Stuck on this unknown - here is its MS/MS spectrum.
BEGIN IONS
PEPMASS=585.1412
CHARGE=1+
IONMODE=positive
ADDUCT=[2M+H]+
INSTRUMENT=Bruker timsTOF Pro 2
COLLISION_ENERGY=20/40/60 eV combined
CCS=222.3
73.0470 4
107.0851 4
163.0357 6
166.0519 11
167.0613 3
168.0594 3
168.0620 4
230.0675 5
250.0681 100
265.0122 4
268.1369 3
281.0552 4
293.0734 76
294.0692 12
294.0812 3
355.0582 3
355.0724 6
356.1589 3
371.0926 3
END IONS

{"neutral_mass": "292.0671", "precursor_ion": "C22H23F6N4O8+", "formula": "C11H11F3N2O4", "rdbe": "6", "groups": "ester; methoxy; urea; benzene ring; trifluoromethyl", "smiles": "C(N)(=O)Nc1ccc(C(=O)OC)cc1OCC(F)(F)F", "name": "methyl 4-(carbamoylamino)-3-(2,2,2-trifluoroethoxy)benzoate"}
